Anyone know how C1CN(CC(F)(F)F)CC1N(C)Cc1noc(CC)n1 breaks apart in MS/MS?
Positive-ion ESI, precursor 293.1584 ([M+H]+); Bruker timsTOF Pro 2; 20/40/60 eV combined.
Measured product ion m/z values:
m/z (Th)	height
80.0495	11
83.0104	4
84.0809	3
110.0216	9
110.0404	3
130.0469	5
150.0533	100
152.0688	8
195.1112	28
293.1594	5
